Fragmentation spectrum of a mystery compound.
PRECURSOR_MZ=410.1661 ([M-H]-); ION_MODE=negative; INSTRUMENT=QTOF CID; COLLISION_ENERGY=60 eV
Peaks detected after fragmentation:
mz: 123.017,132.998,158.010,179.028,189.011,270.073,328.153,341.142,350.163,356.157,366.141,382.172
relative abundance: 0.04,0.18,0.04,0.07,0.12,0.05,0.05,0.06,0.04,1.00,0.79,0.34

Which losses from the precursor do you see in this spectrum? CO (carbon monoxide) to 382.172. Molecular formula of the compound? C21H25N5O2S. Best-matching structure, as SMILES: c1cc(C(=O)N2CCC(c3nnc4n3CCCC4)CC2)cc2c1SC(C)C(=O)N2.
